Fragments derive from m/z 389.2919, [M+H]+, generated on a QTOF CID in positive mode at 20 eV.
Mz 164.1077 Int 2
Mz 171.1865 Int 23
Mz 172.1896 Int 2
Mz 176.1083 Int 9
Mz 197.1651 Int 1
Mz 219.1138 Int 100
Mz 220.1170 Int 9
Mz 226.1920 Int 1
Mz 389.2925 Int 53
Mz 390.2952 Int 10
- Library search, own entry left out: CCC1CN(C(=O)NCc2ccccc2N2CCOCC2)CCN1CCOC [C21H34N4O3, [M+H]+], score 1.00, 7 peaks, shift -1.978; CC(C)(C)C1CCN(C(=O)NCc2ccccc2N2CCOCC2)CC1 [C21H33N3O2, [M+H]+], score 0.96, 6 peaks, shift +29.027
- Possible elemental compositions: C22H36N4O2 (+2.1 ppm), C27H36N2 (-8.3 ppm), C20H35F3N4 (+8.3 ppm), C18H32N10 (+9.0 ppm), C22H41FO2S (+9.0 ppm); 18 CHNOPSFCl formulas within 10 ppm
- State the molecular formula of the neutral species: C22H36N4O2
- Major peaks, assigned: 219.1138 C12H15N2O2+, 176.1083 C11H14NO+, 171.1865 C10H23N2+
- Structure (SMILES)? CC(C)(C)CCN1CCN(C(=O)NCc2ccccc2N2CCOCC2)CC1
